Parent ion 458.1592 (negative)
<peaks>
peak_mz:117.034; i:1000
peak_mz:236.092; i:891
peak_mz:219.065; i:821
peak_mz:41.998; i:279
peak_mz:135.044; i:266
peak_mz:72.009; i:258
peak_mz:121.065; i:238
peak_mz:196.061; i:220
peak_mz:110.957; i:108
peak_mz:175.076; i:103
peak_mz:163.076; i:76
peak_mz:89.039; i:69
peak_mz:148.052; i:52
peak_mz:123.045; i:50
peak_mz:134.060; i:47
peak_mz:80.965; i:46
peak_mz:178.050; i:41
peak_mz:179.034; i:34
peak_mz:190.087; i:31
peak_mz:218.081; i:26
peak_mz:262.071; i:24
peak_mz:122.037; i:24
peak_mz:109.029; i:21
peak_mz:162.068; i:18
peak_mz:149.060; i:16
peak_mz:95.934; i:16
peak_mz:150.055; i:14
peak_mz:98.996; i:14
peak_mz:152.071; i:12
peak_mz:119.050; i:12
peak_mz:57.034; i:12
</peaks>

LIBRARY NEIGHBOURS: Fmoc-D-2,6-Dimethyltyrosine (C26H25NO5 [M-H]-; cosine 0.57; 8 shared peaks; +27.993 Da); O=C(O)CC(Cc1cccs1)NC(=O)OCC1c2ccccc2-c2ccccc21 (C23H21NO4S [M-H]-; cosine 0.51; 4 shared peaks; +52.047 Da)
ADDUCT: [M-H]-
NEUTRAL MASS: 459.1682
CANDIDATE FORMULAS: C23H27ClFN5S (+1.1 ppm), C19H26F5NO6 (-3.4 ppm), C27H25NO6 (-3.7 ppm), C15H30F4NO8P (+4.3 ppm); 107 CHNOPSFCl formulas within 5 ppm
FORMULA: C27H25NO6
DIAGNOSTIC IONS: 41.998 = cyanate
NAME: Fmoc-DOPA(acetonide)-OH
SMILES: CC1(C)Oc2ccc(CC(NC(=O)OCC3c4ccccc4-c4ccccc43)C(=O)O)cc2O1
INSTRUMENT: Orbitrap ID-X
COLLISION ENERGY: NCE 60%
